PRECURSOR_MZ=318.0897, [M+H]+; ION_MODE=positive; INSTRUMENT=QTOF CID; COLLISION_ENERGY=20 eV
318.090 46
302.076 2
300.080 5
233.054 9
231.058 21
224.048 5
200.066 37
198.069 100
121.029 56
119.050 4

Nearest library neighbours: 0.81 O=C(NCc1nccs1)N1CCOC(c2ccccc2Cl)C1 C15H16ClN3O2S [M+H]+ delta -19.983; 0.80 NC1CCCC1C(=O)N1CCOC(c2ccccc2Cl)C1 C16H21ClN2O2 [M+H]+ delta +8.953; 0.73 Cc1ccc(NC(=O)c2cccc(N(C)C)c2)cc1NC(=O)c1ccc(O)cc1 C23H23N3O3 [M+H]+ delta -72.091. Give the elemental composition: C17H16ClNO3. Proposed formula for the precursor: C17H17ClNO3+. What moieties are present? amide, phenol, benzene ring, morpholine, aryl chloride. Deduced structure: O=C(c1ccccc1O)N1CCOC(c2ccccc2Cl)C1.
